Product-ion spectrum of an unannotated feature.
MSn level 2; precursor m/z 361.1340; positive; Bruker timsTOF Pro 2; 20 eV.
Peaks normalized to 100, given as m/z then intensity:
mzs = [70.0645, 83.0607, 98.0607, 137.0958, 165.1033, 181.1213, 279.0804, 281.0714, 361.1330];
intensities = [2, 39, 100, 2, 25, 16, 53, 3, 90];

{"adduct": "[M+H]+", "neutral_mass": "360.1256", "precursor_ion": "C17H21N4O3S+", "fragments": "279.0804 C13H15N2O3S+; 165.1033 C9H13N2O+; 98.0607 C5H8NO+; 83.0607 C4H7N2+", "formula": "C17H20N4O3S", "rdbe": "10", "groups": "nitrile; sulfonamide; benzene ring; pyrazole", "smiles": "c1c(C#N)ccc(C)c1S(=O)(=O)NC1CCCOC1c1cnn(C)c1", "name": "5-cyano-2-methyl-N-[(2R,3S)-2-(1-methyl-1H-pyrazol-4-yl)oxan-3-yl]benzene-1-sulfonamide"}
